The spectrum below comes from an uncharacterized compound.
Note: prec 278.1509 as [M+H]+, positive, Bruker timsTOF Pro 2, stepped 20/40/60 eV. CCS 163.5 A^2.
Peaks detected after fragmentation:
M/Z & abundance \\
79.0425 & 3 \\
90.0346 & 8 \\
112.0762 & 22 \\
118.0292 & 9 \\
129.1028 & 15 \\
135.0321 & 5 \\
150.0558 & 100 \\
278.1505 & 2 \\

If [M+H]+ is correct, the neutral compound is 278.1509 - 1.0073 = 277.1436 Da.
A 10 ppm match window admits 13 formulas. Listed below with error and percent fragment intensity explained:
C11H20FN3O4 -0.6 ppm, 23%
C14H19N3O3 +3.5 ppm, 98%
C9H20ClN7O +6.6 ppm, 85%
C8H20N7O2P +7.3 ppm, 29%
C14H19N3O3 was retained as the molecular formula: +3.5 ppm, RDBE 7, best fragment agreement.
MS2 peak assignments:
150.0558 C8H8NO2+, loss of C6H12N2O
135.0321 C7H5NO2+, loss of C7H15N2O
129.1028 C6H13N2O+, loss of C8H7NO2
118.0292 C7H4NO+, loss of C7H16N2O2
112.0762 C6H10NO+, loss of C8H10N2O2
90.0346 C6H4N+, loss of C8H16N2O3
Everything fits C(CNC(=O)Cc1ccc(OC)cn1)N1CCCC1=O, a C14H19N3O3 molecule.
